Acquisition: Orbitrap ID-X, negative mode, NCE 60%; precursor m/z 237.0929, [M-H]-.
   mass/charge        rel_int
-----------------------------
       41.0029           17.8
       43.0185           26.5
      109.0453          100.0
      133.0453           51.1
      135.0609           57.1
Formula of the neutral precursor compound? C13H15FO3. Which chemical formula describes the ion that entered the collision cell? C13H14FO3-. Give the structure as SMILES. O=C(O)C1(Cc2ccc(F)cc2)CCCCO1.
